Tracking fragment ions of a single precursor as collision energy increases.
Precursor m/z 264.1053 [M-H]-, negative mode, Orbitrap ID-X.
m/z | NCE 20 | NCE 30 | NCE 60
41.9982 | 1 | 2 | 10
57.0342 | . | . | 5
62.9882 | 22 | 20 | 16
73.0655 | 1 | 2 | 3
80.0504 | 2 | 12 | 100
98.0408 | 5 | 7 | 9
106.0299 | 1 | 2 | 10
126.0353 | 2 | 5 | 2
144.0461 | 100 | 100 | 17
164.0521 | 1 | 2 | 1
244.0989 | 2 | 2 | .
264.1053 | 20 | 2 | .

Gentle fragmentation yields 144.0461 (C6H7FNO2-) as the main ion, while stronger fragmentation makes 80.0504 (C5H6N-) the main ion.
Q: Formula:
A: C11H17F2NO4
Q: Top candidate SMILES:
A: CC(C)(C)OC(=O)N1CCC(F)(F)C(C(=O)O)C1
